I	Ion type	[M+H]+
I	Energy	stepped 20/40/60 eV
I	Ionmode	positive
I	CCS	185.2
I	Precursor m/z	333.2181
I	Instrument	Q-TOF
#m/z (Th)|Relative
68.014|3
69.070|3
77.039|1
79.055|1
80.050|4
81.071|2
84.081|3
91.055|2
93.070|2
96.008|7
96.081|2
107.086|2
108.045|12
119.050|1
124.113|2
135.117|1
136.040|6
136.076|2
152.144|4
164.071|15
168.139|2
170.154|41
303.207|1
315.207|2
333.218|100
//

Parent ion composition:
C19H29N2O3+
Determine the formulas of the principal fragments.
170.154 C10H20NO+, 164.071 C9H10NO2+, 136.040 C7H6NO2+, 108.045 C6H6NO+, 96.008 C4H2NO2+
Fingerprint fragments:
84.081 = tetrahydropyridinium (piperidine type)
Molecular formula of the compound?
C19H28N2O3
Assigned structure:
O=C(c1conc1C1CCCC1)N1CCCC(C2CCOCC2)C1
